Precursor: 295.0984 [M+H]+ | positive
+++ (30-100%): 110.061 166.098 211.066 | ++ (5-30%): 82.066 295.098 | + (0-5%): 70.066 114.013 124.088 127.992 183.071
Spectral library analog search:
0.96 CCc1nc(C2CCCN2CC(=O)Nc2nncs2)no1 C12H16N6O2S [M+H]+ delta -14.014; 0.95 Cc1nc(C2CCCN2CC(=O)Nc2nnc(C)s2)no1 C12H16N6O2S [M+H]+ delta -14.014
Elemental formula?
C11H14N6O2S
Annotate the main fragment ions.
211.066 C8H11N4OS+; 166.098 C8H12N3O+; 124.088 C6H10N3+; 114.013 C3H4N3S+; 110.061 C6H8NO+; 82.066 C5H8N+; 70.066 C4H8N+
Any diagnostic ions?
70.066 = pyrrolinium (proline/pyrrolidine immonium)
In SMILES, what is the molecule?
Cc1nc(C2CCCN2CC(=O)Nc2nncs2)no1
What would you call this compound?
2-[2-(5-methyl-1,2,4-oxadiazol-3-yl)pyrrolidin-1-yl]-N-(1,3,4-thiadiazol-2-yl)acetamide
Instrument:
Bruker timsTOF Pro 2
Which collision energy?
20/40/60 eV combined
